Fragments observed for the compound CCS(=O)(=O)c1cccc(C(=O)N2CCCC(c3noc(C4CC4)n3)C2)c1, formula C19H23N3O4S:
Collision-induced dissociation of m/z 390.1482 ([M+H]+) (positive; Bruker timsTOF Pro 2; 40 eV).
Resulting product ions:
large, 30-100%: 197.027
medium, 5-30%: 141.001, 168.996, 322.123
small, 0-5%: 169.032
